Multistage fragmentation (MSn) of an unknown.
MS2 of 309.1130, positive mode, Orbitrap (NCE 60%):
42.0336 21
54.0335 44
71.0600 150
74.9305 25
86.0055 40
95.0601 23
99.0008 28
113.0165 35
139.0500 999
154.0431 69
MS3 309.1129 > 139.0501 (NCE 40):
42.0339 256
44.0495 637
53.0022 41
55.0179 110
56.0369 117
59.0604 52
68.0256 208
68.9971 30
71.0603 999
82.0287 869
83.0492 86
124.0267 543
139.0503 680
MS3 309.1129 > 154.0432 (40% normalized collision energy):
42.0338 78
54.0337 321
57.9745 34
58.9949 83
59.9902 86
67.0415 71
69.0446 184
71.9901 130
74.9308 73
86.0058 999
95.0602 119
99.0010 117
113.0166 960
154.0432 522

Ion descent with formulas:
C12H17N6O2S+ -(C6H10N4S)-> C6H7N2O2+
C12H17N6O2S+ -(C6H9N3O2)-> C6H8N3S+
adduct	[M+H]+
formula	C12H16N6O2S
smiles	COc1nn(C)cc1C(=O)NC1CN(c2nnc(C)s2)C1
